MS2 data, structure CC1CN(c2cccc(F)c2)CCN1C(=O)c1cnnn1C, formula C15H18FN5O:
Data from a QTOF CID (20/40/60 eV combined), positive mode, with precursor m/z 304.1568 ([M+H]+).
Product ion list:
82.029 9
122.041 13
124.057 10
136.057 14
150.072 14
151.079 9
152.087 15
164.087 9
165.084 15
221.109 23
304.157 100
